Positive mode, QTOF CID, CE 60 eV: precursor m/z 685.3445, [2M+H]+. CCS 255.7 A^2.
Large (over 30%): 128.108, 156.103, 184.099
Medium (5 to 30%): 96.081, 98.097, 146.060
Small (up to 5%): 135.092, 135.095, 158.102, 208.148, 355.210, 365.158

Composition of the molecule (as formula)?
C18H22N4O3
Functional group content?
amide, lactam, methoxy, benzene ring, pyrazole
Enter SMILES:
COC1CCCCN(CC(=O)Nc2c[nH]nc2-c2ccccc2)C1=O
